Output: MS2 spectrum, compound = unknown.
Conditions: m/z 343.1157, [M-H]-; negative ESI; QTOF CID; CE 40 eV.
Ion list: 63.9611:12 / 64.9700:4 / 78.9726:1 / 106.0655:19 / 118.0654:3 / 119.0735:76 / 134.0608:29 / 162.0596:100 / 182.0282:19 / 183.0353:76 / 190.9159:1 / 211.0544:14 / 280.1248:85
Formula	C15H24N2O3S2
Rdbe	5
Smiles	c1(NS(=O)(=O)N2CCCCCC2)cccc(CS(C)=O)c1C
Name	N-[3-(methanesulfinylmethyl)-2-methylphenyl]azepane-1-sulfonamide
